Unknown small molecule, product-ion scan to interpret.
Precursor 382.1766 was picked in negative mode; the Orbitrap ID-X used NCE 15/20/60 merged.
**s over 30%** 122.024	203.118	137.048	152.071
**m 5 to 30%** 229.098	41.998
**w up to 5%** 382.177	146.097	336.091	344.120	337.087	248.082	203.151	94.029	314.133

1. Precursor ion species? [M-H]-
2. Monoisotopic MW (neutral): 383.1845
3. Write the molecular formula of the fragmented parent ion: C21H24N3O4-
4. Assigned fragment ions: 203.118 C12H15N2O-; 137.048 C7H7NO2-; 122.024 C6H4NO2-
5. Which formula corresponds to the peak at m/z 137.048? C7H7NO2-
6. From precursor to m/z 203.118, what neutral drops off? C9H9NO3
7. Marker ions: 41.998 = cyanate
8. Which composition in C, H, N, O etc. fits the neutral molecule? C21H25N3O4
9. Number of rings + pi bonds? 11
10. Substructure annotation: lactam, methoxy, urea, benzene ring
11. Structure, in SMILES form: COc1ccc(NC(=O)NCC2CC(=O)N(c3ccc(C)cc3)C2)cc1OC
